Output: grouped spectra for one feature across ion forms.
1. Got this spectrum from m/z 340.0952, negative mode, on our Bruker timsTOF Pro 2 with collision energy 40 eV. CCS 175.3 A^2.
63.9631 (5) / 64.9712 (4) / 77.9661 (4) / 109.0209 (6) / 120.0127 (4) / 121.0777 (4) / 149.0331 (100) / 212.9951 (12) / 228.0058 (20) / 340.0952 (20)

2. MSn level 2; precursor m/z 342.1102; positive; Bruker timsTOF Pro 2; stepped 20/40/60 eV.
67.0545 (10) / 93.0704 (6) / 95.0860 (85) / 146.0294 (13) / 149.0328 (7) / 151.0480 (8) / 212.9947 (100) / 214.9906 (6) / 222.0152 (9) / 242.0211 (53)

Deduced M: 341.1025 from 340.0952 as [M-H]-; 341.1029 from 342.1102 as [M+H]+.
FORMULA: C12H18F3N3O3S
FRAGMENTS: from the [M-H]- precursor, 228.0058 C5H5F3N3O2S-; 212.9951 C5H4F3N2O2S-; 149.0331 C5H4F3N2-; 109.0209 C5H2FN2-; 63.9631 O2S-
SMILES: Cn1cc(S(=O)(=O)NCC2CCC(C)(C)O2)c(C(F)(F)F)n1
NAME: N-[(5,5-dimethyloxolan-2-yl)methyl]-1-methyl-3-(trifluoromethyl)-1H-pyrazole-4-sulfonamide
